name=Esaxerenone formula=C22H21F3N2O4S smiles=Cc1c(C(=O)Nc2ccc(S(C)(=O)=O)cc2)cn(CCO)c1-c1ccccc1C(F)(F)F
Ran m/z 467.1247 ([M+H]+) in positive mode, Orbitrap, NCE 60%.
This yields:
strong [over 30%]: [186.071,232.057,296.089]
medium [5 to 30%]: [183.104,204.062,212.087,230.097,232.093]
